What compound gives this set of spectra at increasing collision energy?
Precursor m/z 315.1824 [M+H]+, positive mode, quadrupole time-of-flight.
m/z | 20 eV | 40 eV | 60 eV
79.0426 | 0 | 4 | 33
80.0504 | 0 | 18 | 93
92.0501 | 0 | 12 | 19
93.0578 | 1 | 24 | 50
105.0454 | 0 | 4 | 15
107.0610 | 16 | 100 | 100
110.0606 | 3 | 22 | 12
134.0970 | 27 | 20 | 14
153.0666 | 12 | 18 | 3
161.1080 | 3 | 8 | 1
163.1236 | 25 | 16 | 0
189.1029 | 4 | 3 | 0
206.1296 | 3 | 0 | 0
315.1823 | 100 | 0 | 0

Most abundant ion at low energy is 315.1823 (C17H23N4O2+); at high energy it is 107.0610 (C6H7N2+).
Fragments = 163.1236 C10H15N2+, 153.0666 C7H9N2O2+, 134.0970 C9H12N+, 110.0606 C6H8NO+, 107.0610 C6H7N2+, 105.0454 C6H5N2+, 93.0578 C6H7N+, 92.0501 C6H6N+
Formula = C17H22N4O2
Smiles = Cc1cc(CCNC(=O)N2CC(C)(C)C2c2ccncc2)on1
